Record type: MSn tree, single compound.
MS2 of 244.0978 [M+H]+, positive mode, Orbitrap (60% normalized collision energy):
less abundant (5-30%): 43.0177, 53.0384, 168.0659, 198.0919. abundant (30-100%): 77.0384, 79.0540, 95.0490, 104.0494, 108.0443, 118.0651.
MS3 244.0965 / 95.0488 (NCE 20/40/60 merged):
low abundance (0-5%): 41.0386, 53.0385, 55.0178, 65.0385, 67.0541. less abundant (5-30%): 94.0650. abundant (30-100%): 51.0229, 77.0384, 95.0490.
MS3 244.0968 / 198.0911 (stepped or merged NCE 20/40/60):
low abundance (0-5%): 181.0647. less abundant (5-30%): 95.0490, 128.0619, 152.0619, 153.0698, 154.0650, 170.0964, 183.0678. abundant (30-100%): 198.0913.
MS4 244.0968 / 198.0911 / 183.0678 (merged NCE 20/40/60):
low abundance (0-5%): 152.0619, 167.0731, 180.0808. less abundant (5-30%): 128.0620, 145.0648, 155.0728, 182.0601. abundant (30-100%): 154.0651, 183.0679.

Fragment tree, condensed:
C14H14NO3+, minus CH2O2 gives C13H12NO+, minus CH3 gives C12H9NO+
FORMULA	C14H13NO3
SMILES	Cc1cc(=O)n(-c2ccccc2)c(C)c1C(=O)O
